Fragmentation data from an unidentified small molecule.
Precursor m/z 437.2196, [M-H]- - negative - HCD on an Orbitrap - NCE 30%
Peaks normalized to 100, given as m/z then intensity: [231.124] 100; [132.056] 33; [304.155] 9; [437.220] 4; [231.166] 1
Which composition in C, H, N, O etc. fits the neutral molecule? C24H30N4O4. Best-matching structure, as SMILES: CCCC(NC(=O)Cc1ccc(OCC)c(OCC)c1)C(=O)Nc1nc2ccccc2[nH]1. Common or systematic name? N-(1H-1,3-BENZODIAZOL-2-YL)-2-[2-(3,4-DIETHOXYPHENYL)ACETAMIDO]PENTANAMIDE.
